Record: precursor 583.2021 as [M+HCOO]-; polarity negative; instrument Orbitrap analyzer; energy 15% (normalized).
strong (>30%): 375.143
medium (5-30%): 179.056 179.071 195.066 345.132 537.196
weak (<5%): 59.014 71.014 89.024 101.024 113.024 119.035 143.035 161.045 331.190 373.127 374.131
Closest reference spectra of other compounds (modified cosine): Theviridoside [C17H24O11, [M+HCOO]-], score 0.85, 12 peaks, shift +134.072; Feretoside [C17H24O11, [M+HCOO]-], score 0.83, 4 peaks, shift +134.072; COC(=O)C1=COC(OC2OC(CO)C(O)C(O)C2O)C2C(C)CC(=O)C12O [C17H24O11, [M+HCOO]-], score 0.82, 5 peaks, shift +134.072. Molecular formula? C26H34O12. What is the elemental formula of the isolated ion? C27H35O14-. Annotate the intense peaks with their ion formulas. 537.196 C26H33O12-; 375.143 C20H23O7-; 195.066 C10H11O4-; 179.071 C10H11O3-; 179.056 C6H11O6-. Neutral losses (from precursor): CH2O2 (formic acid from the adduct) to 537.196. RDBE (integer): 10. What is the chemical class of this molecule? Lignans, neolignans and related compounds > Lignan glycosides. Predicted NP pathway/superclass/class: Shikimates and Phenylpropanoids; Lignans; Furanoid lignans. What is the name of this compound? Olivil 4'-O-beta-D-glucopyranoside. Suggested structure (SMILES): COc1cc(CC2(O)COC(c3ccc(OC4OC(CO)C(O)C(O)C4O)c(OC)c3)C2CO)ccc1O. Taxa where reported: Eucommia ulmoides, Cerbera manghas.
